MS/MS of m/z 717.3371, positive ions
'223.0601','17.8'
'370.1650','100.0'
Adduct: [2M+Na]+
Formula: C20H21N5O
Rdbe: 13
Smiles: O=C(Nc1ccnn1Cc1ccccn1)N1CCC(c2ccccc2)C1
Instrument: Bruker timsTOF Pro 2
Collision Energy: 40 eV
Ccs: 271.2
